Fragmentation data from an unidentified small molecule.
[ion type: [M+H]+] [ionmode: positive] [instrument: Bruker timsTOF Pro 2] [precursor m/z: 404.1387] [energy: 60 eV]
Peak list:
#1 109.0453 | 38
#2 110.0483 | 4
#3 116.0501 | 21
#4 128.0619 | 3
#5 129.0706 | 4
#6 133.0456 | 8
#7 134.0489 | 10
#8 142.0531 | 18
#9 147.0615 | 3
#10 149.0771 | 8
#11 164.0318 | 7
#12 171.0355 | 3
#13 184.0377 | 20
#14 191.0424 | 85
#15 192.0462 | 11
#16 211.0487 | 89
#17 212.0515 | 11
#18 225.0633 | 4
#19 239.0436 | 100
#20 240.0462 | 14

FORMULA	C21H17F4N3O
SMILES	O=C(c1ccc(-n2ccc(C(F)(F)F)n2)cc1)N1CCC(c2cccc(F)c2)C1
